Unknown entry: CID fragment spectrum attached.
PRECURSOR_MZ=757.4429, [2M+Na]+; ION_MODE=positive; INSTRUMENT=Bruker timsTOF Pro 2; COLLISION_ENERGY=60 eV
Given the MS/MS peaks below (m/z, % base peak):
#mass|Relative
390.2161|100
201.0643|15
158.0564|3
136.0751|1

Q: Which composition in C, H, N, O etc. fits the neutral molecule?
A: C22H29N3O2
Q: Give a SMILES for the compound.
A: Cc1ccc(CNC(=O)N2CCCC(C)(c3ccccc3)CC2)c(=O)n1C
